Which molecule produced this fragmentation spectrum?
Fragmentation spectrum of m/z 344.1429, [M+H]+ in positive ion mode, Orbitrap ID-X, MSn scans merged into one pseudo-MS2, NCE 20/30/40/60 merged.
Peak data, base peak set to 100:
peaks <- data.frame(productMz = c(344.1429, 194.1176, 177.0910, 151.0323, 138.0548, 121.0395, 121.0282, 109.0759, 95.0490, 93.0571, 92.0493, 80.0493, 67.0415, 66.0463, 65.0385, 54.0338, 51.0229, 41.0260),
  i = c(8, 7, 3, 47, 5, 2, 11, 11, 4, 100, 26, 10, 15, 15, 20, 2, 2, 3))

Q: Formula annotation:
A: C18H21N3O2S
Q: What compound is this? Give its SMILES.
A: CC(C)COc1ccc(C(=O)NC(=S)NCc2cccnc2)cc1
